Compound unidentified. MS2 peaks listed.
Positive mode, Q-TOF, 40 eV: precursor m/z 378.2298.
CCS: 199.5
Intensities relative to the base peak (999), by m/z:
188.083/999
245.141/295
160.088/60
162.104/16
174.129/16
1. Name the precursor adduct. [M+H]+
2. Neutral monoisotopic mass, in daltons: 377.2216
3. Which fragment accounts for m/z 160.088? C9H10N3+
4. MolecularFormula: C22H27N5O
5. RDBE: 12
6. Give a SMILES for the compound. Cc1nc2c(cc1C(=O)NCC(C)N1CCc3ccccc3C1)c(C)nn2C
